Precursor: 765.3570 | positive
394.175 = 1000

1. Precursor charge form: [2M+Na]+
2. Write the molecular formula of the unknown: C20H25N3O4
3. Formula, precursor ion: C40H50N6NaO8+
4. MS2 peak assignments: 394.175 C20H25N3NaO4+
5. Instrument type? Bruker timsTOF Pro 2
6. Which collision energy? 60 eV
7. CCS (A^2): 257.9
